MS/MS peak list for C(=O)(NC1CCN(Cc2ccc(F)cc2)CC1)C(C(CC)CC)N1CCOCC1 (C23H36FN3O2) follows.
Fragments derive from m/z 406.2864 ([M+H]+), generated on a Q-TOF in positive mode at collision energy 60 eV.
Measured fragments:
m/z	Abund	assignment
170.155	100	C10H20NO+
126.092	44	C7H12NO+
100.076	21	C5H10NO+
141.115	11	C8H15NO+
109.045	10	C7H6F+
142.123	8	C8H16NO+
88.076	7	C4H10NO+
128.107	4	C7H14NO+
86.061	3	C4H8NO+
112.076	2	C6H10NO+
140.107	2	C8H14NO+
CCS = 199.3
